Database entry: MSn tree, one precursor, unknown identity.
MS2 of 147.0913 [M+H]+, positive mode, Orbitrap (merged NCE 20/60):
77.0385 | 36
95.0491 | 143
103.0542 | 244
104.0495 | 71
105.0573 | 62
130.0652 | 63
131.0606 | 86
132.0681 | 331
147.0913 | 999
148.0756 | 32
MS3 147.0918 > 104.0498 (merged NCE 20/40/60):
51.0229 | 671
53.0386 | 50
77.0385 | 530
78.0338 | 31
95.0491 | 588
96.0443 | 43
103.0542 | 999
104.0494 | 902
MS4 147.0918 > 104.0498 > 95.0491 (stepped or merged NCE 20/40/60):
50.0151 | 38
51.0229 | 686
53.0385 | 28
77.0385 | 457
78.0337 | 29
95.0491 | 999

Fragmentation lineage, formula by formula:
C9H11N2+ -(C2H5N)-> C7H6N+
{"formula": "C9H10N2", "name": "5-Amino-2-methylindole", "smiles": "c12ccc(N)cc1cc(C)[nH]2"}
